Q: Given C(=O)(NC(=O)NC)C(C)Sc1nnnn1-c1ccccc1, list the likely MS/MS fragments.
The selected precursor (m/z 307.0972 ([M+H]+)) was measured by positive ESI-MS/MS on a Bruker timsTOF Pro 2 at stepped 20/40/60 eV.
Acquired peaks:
BEGIN PEAKS
77.039 (16) = C6H5+
92.050 (10)
102.001 (10) = C3H4NOS+
104.017 (18) = C3H6NOS+
104.050 (9)
117.045 (9)
118.053 (19)
119.061 (46)
129.066 (31) = C5H9N2O2+
133.043 (14) = C4H9N2OS+
136.022 (17)
143.061 (9)
144.068 (11)
145.040 (16)
150.025 (26)
151.032 (16)
161.038 (12) = C5H9N2O2S+
177.048 (100)
233.045 (19)
276.055 (66) = C11H10N5O2S+
END PEAKS
Collision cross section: 168.3
